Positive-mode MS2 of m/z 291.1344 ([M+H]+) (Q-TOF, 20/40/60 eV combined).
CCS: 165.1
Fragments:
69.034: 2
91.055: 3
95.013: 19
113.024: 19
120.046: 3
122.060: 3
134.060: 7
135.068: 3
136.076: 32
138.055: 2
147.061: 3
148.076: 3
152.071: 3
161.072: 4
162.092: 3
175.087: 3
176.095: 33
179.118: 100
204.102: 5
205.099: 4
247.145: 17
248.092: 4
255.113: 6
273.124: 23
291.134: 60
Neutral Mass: 290.1267
Fragments: 273.124 C15H17N2O3+, 247.145 C14H19N2O2+, 179.118 C10H15N2O+, 176.095 C10H12N2O+, 136.076 C8H10NO+, 134.060 C8H8NO+, 113.024 C5H5O3+, 95.013 C5H3O2+
Neutral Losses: H2O (water) to 273.124, CO2 (carbon dioxide) to 247.145
Formula: C15H18N2O4
Rdbe: 8
Groups: carboxylic acid; amide; phenol; aniline nitrogen; benzene ring; piperazine
Smiles: C1CN(c2cccc(O)c2)CCN1C(=O)C1(C(=O)O)CC1
